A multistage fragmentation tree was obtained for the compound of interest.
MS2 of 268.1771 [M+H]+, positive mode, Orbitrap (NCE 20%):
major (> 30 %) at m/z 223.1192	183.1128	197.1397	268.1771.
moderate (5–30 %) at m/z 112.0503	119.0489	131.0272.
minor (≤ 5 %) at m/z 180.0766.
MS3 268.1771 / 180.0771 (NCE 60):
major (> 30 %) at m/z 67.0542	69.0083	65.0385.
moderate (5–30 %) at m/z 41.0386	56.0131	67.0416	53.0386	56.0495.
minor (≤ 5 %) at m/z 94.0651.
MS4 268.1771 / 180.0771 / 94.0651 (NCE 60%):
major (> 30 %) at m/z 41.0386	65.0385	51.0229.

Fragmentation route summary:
C12H22N5O2+, minus C4H12N2 gives C8H10N3O2+, minus C2H2N2O2 gives C6H8N+
What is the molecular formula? C12H21N5O2. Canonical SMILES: CCNC(=O)N1CCCC(c2nc(N(C)C)no2)C1.
